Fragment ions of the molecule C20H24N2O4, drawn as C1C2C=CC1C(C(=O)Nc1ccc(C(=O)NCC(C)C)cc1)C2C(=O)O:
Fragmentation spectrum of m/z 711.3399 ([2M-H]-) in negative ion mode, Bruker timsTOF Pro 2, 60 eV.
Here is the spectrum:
major: 191.119 [C11H15N2O-] 245.129 [C14H17N2O2-]
moderate: 289.119 [C15H17N2O4-] 163.041 [C9H7O3-]
minor: 311.177 [C19H23N2O2-] 92.050 [C6H6N-] 119.049 [C8H7O-]
CCS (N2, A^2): 262.4
